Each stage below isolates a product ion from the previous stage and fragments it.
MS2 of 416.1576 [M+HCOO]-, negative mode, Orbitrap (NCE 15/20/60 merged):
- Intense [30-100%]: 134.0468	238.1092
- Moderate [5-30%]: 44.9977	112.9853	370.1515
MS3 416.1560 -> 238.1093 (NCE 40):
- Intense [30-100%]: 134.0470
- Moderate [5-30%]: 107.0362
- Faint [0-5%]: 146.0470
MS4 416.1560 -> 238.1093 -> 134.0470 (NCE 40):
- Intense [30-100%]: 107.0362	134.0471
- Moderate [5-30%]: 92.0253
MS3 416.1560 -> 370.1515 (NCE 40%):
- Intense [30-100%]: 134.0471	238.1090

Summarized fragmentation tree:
C19H22N5O6- -(C6H10O6)-> C13H12N5- -(C8H8)-> C5H4N5-
C19H22N5O6- -(CH2O2)-> C18H20N5O4-
FORMULA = C18H21N5O4
SMILES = OCC1OC(n2cnc3c(NCCc4ccccc4)ncnc32)C(O)C1O
